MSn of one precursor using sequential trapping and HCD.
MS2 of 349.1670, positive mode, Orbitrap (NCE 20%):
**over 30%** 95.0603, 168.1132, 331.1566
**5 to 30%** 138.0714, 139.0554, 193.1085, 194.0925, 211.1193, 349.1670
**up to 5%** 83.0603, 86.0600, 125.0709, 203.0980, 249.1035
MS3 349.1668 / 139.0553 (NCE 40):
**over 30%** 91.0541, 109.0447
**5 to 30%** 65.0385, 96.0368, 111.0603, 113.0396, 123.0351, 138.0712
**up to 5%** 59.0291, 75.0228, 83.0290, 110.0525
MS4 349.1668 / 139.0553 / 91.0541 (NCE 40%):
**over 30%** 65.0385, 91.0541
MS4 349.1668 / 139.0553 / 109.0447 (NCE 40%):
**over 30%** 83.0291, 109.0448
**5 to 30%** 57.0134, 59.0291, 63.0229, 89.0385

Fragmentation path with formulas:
C17H22FN4O3+, minus C9H14N4O2 gives C8H8FO+, minus CHFO gives C7H7+
C17H22FN4O3+, minus C9H14N4O2 gives C8H8FO+, minus CH2O gives C7H6F+
What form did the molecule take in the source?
[M+H]+
Formula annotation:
C17H21FN4O3
Give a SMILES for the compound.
Cn1cc(C2CN(C(=O)NCc3ccc(CO)c(F)c3)CCO2)cn1
